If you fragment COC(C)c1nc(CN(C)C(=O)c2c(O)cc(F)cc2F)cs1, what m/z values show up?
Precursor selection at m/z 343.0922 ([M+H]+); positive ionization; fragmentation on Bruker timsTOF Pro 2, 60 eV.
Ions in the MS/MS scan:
         m/z      int [%]   assignment
--------------------------------------
     67.0427            4
     70.9945           26
     75.0037            6
     98.0045            5
     99.0121            7
     99.0150            5
    100.0212           21      C4H6NS+
    101.0202           44      C5H3F2+
    107.0597            4
    111.0919           16
    114.0381           14
    121.0766           11
    124.0219           20      C6H6NS+
    126.0380           40
    140.0412            4
    153.0496           15
    155.0638           16    C7H11N2S+
    157.0102          100
CCS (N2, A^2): 172.3
